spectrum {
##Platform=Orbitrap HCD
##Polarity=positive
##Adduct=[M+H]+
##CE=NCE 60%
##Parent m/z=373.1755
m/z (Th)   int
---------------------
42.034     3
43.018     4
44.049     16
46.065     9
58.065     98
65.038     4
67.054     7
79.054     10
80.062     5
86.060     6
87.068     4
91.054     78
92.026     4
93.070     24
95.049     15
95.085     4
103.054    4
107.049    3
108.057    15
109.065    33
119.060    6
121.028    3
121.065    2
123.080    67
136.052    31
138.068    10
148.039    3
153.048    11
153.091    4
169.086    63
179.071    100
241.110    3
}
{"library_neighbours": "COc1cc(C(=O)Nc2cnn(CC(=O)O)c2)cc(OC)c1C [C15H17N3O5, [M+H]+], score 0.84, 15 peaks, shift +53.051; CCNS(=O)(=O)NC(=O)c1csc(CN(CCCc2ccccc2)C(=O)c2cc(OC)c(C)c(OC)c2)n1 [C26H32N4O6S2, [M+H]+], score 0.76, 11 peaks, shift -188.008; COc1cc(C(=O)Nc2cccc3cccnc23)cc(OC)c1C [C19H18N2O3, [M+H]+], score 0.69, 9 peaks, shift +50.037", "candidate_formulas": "C20H24N2O5 (-0.8 ppm), C17H28ClF3O3 (+0.9 ppm), C13H24N8O3S (-2.6 ppm), C19H27F2O3P (+4.4 ppm); 36 CHNOPSFCl formulas within 5 ppm", "formula": "C20H24N2O5", "precursor_ion": "C20H25N2O5+", "smiles": "COc1cc(C(=O)Nc2cccc(OCC(=O)N(C)C)c2)cc(OC)c1C"}
